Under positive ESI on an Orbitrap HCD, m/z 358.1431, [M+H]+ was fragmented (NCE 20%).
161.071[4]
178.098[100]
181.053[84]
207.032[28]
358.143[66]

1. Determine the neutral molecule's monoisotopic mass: 357.1356
2. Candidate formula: C18H20ClN5O
3. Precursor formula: C18H21ClN5O+
4. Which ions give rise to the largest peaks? 207.032 C10H8ClN2O+, 181.053 C9H10ClN2+, 178.098 C9H12N3O+, 161.071 C9H9N2O+
5. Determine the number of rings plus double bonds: 11
6. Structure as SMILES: CCc1nc2ccc(Cl)cn2c1C(=O)N1CCCC(c2ccn[nH]2)C1
